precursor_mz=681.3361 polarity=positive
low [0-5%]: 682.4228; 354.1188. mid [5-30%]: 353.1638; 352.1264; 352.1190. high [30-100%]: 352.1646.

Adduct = [2M+Na]+
Formula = C18H23N3O3
Instrument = Bruker timsTOF Pro 2
Collision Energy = 20 eV
Ccs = 257.4
